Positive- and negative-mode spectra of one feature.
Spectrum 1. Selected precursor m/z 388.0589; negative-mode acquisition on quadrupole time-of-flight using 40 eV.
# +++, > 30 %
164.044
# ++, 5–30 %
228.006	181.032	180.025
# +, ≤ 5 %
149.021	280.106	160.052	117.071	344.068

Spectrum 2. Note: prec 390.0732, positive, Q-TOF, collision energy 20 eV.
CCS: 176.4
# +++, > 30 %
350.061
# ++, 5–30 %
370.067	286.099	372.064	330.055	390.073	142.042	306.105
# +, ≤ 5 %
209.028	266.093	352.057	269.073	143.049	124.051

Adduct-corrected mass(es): 389.0662 from 388.0589 as [M-H]-, 389.0659 from 390.0732 as [M+H]+.
1. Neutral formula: C15H14F3N3O4S
2. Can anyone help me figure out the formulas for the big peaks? from the [M+H]+ precursor, 372.064 C15H13F3N3O3S+, 370.067 C15H14F2N3O4S+, 350.061 C15H13FN3O4S+, 330.055 C15H12N3O4S+
3. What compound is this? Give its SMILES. Cn1cc(NS(=O)(=O)c2cc(C(=O)O)cc3c2CCC3)c(C(F)(F)F)n1
